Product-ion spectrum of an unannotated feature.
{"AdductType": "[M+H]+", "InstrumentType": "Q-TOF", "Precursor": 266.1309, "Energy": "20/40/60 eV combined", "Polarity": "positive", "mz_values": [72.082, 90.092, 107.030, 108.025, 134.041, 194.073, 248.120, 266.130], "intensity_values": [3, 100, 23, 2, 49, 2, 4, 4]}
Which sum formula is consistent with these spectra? C13H16FN3O2
Write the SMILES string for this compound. CCC(CO)NC(=O)NCc1cc(C#N)ccc1F
